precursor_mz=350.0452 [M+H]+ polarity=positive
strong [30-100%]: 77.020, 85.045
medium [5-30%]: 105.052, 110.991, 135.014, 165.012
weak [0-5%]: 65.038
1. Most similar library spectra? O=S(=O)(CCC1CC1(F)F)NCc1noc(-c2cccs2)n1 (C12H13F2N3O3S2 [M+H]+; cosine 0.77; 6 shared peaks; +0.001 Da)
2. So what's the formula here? C12H13F2N3O3S2
3. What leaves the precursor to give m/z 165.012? C5H9F2NO2S
4. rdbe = 7
5. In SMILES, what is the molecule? CC1(CS(=O)(=O)NCc2noc(-c3cccs3)n2)CC1(F)F
6. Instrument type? Bruker timsTOF Pro 2
7. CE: 40 eV
8. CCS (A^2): 170.8
